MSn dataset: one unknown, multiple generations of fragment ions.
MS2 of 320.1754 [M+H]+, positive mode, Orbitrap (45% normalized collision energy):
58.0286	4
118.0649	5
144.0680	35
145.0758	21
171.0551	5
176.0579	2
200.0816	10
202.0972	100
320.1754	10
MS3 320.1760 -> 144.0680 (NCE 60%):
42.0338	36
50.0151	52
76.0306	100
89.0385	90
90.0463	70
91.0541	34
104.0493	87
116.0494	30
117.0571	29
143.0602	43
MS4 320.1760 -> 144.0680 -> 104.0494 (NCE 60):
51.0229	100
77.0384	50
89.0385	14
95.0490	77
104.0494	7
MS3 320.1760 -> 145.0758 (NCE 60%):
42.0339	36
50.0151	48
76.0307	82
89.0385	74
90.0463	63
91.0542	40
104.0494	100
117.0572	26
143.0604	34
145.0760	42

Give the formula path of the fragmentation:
C20H22N3O+ -(C11H14NO)-> C9H8N2+ -(C2H2N)-> C7H6N+
C20H22N3O+ -(C11H13NO)-> C9H9N2+
Q: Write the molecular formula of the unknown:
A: C20H21N3O
Q: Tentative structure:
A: Cc1ccc(C(C)N(C)C(=O)c2ccc(-n3ccnc3)cc2)cc1
